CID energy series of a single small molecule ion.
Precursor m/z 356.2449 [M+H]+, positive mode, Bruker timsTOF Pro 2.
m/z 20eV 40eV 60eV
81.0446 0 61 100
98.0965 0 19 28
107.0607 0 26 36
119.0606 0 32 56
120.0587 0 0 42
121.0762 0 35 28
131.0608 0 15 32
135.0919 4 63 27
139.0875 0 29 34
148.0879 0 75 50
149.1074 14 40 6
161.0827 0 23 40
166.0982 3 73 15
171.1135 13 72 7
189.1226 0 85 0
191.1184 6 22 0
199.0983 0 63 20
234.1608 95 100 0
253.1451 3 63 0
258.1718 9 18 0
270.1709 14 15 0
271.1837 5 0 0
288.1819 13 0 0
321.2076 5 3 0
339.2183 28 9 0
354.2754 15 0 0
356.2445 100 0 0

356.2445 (C20H30N5O+) dominates at low energy and 81.0446 (C4H5N2+) at high energy.
Can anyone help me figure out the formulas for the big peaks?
339.2183 C20H27N4O+, 288.1819 C15H22N5O+, 270.1709 C15H20N5+, 258.1718 C14H20N5+, 253.1451 C15H17N4+, 234.1608 C13H20N3O+, 191.1184 C11H15N2O+, 166.0982 C8H12N3O+
Identify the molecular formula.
C20H29N5O
Deduced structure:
C1(NCc2ccnn2C2CCCC2)CCOC1c1cnn(CC2CC2)c1
